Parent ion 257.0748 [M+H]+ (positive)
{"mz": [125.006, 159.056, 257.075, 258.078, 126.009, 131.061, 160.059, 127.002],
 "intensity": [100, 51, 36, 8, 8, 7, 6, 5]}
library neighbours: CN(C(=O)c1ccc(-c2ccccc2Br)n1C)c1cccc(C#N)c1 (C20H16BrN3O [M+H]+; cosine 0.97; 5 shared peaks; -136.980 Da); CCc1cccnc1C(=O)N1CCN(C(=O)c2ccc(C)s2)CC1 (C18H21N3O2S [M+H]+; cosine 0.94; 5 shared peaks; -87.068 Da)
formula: C14H12N2OS
fragments: 159.056 C9H7N2O+, 131.061 C8H7N2+, 125.006 C6H5OS+
smiles: Cc1ccc(C(=O)N(C)c2cccc(C#N)c2)s1
instrument: Bruker timsTOF Pro 2
collision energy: 20 eV
ccs: 157.7
